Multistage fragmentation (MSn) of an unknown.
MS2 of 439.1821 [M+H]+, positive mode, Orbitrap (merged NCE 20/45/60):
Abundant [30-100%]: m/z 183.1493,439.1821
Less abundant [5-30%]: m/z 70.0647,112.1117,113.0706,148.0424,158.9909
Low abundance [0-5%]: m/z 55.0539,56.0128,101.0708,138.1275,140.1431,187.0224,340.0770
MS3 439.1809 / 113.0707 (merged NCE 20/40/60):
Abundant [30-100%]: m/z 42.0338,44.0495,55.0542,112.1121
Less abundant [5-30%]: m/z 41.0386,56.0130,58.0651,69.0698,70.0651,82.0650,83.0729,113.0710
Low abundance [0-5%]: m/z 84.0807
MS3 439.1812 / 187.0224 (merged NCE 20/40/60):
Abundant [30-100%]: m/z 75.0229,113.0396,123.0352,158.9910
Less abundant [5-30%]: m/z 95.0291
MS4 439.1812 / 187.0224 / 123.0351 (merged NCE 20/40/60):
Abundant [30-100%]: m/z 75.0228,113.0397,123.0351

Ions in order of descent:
C20H28FN4O4S+, minus C15H19FN2O3S gives C5H9N2O+
C20H28FN4O4S+, minus C12H20N4O2 gives C8H8FO2S+
{"formula": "C20H27FN4O4S", "name": "3-[2-(4-FLUOROBENZENESULFONYL)ETHYL]-N-[3-(3-METHYLPIPERIDIN-1-YL)PROPYL]-1,2,4-OXADIAZOLE-5-CARBOXAMIDE", "smiles": "CC1CCCN(CCCNC(=O)c2nc(CCS(=O)(=O)c3ccc(F)cc3)no2)C1"}
